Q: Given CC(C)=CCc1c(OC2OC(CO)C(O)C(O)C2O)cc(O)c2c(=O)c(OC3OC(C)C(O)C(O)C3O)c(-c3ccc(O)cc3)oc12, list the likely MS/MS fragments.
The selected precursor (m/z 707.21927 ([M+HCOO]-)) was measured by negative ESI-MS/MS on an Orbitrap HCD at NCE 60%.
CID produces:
s (> 30 %): 351.08639 [C20H15O6-], 353.10225 [C20H17O6-]. m (5–30 %): 217.04973, 298.04750, 323.09163 [C19H15O5-]. w (≤ 5 %): 173.06009, 296.03182, 330.03715.
